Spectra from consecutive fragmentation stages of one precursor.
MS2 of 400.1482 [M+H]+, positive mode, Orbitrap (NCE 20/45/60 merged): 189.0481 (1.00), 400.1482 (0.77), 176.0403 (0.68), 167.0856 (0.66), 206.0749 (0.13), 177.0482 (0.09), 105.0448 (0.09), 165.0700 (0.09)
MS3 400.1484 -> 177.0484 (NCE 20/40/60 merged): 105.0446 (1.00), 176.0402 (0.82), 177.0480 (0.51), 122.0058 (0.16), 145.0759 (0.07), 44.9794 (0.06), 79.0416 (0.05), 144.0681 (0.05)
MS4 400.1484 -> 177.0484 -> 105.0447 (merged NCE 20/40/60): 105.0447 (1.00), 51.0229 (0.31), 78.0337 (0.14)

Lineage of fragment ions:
C24H22N3OS+ -(C15H13NO)-> C9H9N2S+
Formula: C24H21N3OS
Predicted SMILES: O=C(NCCc1csc(-c2ccncc2)n1)C(c1ccccc1)c1ccccc1
